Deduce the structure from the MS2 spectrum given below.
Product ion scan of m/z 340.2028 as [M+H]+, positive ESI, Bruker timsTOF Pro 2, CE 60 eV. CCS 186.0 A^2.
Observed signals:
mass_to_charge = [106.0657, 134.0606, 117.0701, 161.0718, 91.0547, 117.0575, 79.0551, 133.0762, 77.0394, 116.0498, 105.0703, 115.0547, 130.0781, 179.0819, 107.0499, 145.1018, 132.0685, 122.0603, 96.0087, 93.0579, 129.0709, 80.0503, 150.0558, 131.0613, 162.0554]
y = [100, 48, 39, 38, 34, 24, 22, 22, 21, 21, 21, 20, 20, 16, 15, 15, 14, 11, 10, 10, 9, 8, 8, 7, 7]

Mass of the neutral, [M+H]+ basis: 340.2028 - 1.0073 = 339.1955 Da
Mass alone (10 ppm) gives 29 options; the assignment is C20H25N3O2, error +2.5 ppm, RDBE 10.
Can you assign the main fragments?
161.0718 C9H9N2O+, loss of C11H17NO
134.0606 C8H8NO+, loss of C12H18N2O
117.0701 C9H9+, loss of C11H17N3O2
106.0657 C7H8N+, loss of C13H18N2O2
91.0547 C7H7+, loss of C13H19N3O2; benzyl/tropylium
Substructures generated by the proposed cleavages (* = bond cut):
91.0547 *C(*)c1ccccc1
Our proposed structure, o1cnc(C(=O)N2CCC(c3ccccc3)C2C)c1C1CCNCC1, matches the formula C20H25N3O2.
